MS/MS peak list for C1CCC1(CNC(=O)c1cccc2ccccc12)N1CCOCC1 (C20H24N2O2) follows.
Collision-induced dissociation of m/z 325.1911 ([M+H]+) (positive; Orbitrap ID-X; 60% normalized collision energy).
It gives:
88.0752:6[C4H10NO+] 126.0909:5[C7H12NO+] 145.0644:12 155.0487:100[C11H7O+]
